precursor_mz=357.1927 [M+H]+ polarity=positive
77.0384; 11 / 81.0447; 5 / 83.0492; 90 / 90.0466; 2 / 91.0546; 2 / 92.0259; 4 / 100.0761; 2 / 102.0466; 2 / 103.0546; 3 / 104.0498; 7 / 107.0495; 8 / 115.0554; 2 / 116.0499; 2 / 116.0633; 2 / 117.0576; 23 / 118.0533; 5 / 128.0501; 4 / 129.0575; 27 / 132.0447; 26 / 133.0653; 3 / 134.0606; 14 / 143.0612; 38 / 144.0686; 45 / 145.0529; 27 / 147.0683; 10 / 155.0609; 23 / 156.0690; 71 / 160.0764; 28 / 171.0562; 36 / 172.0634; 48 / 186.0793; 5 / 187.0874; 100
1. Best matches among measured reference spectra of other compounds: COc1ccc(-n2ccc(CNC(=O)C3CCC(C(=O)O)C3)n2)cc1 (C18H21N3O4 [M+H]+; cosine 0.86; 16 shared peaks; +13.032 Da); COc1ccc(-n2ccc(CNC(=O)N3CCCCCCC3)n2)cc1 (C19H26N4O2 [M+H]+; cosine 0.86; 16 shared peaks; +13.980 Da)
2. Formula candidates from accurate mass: C13H30Cl2N6O (-1.1 ppm), C19H24N4O3 (+1.6 ppm), C17H26F2N4S (+2.2 ppm), C16H34ClO4P (-8.1 ppm); 52 CHNOPSFCl formulas within 10 ppm
3. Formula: C19H24N4O3
4. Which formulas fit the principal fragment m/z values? 187.0874 C11H11N2O+, 156.0690 C10H8N2+, 83.0492 C5H7O+
5. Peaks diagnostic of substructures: 77.0384 = phenyl
6. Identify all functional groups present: amide; methoxy; benzene ring; pyrazole
7. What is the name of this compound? N-{[1-(4-methoxyphenyl)-1H-pyrazol-3-yl]methyl}-3-[(2-methylcyclopropyl)formamido]propanamide
8. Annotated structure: COc1ccc(-n2ccc(CNC(=O)CCNC(=O)C3CC3C)n2)cc1
9. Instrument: Bruker timsTOF Pro 2
10. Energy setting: 60 eV
11. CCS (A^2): 180.8
